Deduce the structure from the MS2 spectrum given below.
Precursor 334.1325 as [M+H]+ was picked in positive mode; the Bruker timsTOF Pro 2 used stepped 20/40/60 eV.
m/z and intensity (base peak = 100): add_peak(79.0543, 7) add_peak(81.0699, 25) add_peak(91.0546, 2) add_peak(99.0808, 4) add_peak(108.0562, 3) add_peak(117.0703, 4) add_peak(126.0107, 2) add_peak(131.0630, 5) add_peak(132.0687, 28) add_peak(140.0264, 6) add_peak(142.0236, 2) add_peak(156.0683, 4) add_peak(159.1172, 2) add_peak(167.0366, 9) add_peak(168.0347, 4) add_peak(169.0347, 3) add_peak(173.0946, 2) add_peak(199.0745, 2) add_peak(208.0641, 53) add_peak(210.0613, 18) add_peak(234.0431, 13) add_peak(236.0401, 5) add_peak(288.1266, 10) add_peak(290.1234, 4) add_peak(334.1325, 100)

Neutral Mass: 333.1244
Formula: C17H20ClN3O2
Rdbe: 9
Smiles: c1cc(-n2nc(C)cc2NC(=O)C2CCC(C)(C)O2)ccc1Cl
Name: N-[1-(4-chlorophenyl)-3-methyl-1H-pyrazol-5-yl]-5,5-dimethyloxolane-2-carboxamide
